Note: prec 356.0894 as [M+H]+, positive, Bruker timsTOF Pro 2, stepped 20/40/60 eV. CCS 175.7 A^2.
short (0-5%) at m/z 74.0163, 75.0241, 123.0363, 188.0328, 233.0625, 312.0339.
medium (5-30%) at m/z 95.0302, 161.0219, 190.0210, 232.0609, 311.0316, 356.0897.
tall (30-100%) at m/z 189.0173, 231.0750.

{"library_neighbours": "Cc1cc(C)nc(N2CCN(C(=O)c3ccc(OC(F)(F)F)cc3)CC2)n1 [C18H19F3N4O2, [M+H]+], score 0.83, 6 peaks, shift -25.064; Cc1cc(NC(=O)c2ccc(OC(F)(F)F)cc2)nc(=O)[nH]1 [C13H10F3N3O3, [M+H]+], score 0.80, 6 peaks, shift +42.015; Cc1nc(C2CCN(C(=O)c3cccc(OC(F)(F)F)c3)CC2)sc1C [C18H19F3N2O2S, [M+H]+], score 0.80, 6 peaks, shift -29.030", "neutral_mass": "355.0814", "formula": "C12H16F3N3O4S", "precursor_ion": "C12H17F3N3O4S+", "smiles": "CN(C)S(=O)(=O)NCCNC(=O)c1ccc(OC(F)(F)F)cc1"}
